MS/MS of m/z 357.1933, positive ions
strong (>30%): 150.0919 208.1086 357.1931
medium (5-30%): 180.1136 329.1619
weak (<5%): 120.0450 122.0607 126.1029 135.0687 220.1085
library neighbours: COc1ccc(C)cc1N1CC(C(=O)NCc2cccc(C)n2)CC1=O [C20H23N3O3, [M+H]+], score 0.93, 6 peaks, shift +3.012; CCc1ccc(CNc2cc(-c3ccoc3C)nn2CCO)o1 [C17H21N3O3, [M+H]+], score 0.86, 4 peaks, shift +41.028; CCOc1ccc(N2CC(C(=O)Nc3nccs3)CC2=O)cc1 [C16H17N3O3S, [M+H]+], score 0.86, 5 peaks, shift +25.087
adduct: [M+H]+
neutral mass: 356.1848
candidate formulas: C11H26ClFN8O2 (+2.5 ppm), C18H32Cl2F2 (+3.1 ppm), C19H24N4O3 (+3.3 ppm); 49 CHNOPSFCl formulas within 10 ppm
formula: C19H24N4O3
groups: amide, lactam, benzene ring, pyrazole
name: 1-(2-ethoxyphenyl)-5-oxo-N-(1,3,5-trimethyl-1H-pyrazol-4-yl)pyrrolidine-3-carboxamide
smiles: CCOc1ccccc1N1CC(C(=O)Nc2c(C)nn(C)c2C)CC1=O
instrument: Bruker timsTOF Pro 2
collision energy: 20 eV
ccs: 185.7
